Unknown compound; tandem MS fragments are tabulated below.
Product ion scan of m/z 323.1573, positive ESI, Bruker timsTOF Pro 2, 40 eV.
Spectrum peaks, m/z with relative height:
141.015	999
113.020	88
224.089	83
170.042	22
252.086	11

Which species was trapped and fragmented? [M+H]+
Q: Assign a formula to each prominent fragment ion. 224.089 C12H12F2NO+; 141.015 C7H3F2O+; 113.020 C6H3F2+
What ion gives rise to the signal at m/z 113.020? C6H3F2+
Write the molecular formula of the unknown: C17H20F2N2O2
Hydrogen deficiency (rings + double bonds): 8
Proposed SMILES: O=C(NCC1CC1)C1CCCN(C(=O)c2cc(F)cc(F)c2)C1
